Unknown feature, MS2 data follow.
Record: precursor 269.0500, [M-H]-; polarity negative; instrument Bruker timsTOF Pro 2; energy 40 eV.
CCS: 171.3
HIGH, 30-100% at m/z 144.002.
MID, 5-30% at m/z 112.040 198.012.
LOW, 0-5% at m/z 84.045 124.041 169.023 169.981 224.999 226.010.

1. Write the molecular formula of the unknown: C12H12ClFN2O2
2. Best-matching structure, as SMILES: CN1CC(C(=O)Nc2ccc(Cl)c(F)c2)CC1=O
